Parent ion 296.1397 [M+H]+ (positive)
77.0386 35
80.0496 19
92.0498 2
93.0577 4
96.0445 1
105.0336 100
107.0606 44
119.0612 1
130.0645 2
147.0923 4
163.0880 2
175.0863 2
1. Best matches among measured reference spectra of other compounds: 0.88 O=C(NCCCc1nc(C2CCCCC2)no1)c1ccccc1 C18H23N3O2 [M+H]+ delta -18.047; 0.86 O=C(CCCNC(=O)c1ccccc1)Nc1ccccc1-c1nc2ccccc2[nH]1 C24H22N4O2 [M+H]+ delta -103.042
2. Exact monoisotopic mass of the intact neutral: 295.1321
3. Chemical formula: C17H17N3O2
4. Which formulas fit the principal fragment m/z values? 147.0923 C9H11N2+; 107.0606 C6H7N2+; 105.0336 C7H5O+; 80.0496 C5H6N+; 77.0386 C6H5+
5. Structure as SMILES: O=C(NCc1ccncc1)C1CCN1C(=O)c1ccccc1
6. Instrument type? Bruker timsTOF Pro 2
7. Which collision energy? 40 eV
8. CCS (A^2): 175.7
